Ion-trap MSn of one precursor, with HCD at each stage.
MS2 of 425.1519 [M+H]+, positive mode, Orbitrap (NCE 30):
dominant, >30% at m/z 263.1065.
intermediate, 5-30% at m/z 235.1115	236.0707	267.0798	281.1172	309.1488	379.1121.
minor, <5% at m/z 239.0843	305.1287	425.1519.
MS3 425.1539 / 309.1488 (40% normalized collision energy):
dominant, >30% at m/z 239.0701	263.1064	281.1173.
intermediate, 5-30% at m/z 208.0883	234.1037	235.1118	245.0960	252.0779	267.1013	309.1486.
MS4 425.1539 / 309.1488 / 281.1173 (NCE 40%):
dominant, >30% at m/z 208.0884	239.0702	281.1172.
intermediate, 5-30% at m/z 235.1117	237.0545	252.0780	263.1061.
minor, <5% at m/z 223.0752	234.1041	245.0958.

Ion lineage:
C23H25N2O4S+, minus C3H4N2OS gives C20H21O3+, minus C2H4 gives C18H17O3+
Q: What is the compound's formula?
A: C23H24N2O4S
Q: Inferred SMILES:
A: CCCC1=C(C(=O)OCC)C(c2c(OC)ccc3ccccc23)N2C(=O)CSC2=N1
Q: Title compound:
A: ETHYL 5-(2-METHOXYNAPHTHALEN-1-YL)-3-OXO-7-PROPYL-2H,3H,5H-[1,3]THIAZOLO[3,2-A]PYRIMIDINE-6-CARBOXYLATE
